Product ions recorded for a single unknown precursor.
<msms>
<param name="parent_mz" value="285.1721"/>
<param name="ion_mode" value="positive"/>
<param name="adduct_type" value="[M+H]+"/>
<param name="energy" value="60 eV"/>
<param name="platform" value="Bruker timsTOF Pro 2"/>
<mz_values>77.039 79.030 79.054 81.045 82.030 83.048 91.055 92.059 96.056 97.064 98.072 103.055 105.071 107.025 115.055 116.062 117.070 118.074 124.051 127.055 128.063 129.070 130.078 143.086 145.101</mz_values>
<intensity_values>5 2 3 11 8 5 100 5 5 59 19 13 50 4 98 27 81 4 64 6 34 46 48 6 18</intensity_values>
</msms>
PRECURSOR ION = C16H21N4O+
FORMULA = C16H20N4O
NAME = 5-amino-1-methyl-N-[(1,2,3,4-tetrahydronaphthalen-1-yl)methyl]-1H-pyrazole-4-carboxamide
SMILES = Cn1ncc(C(=O)NCC2CCCc3ccccc32)c1N
